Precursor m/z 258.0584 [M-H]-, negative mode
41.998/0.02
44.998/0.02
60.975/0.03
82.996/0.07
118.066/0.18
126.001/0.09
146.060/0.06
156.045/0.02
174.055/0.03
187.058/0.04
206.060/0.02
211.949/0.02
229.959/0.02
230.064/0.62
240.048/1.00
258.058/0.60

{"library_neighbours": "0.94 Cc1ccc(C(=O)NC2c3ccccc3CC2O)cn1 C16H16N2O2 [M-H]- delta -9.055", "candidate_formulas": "C11H11F2NO4 (+0.2 ppm), C7H10FN7OS (+2.0 ppm), C14H13NO2S (-3.9 ppm); 13 CHNOPSFCl formulas within 5 ppm", "formula": "C14H13NO2S", "groups": "amide, alcohol, benzene ring, thiophene", "smiles": "O=C(NC1c2ccccc2CC1O)c1ccsc1", "instrument": "Orbitrap ID-X", "collision_energy": "20% (normalized)"}
